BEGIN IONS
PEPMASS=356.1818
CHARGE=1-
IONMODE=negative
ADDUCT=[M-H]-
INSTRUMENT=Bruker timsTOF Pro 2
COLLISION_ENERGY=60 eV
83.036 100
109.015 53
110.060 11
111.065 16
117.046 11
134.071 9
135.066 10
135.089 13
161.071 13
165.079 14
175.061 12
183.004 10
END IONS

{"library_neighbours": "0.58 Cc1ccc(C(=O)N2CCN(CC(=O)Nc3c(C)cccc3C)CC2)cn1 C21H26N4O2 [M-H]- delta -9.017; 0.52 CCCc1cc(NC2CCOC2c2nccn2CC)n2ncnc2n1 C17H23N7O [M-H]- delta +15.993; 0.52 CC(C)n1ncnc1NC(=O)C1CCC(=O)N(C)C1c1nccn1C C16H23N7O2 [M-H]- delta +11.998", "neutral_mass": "357.1913", "formula": "C17H23N7O2", "fragments": "175.061 C8H7N4O-, 161.071 C9H9N2O-, 111.065 C4H7N4-, 109.015 C3HN4O-, 83.036 C2H3N4-", "groups": "amide; lactam; imidazole", "smiles": "CCn1cnnc1NC(=O)C1CCC(=O)N(C2CC2)C1c1nccn1C"}
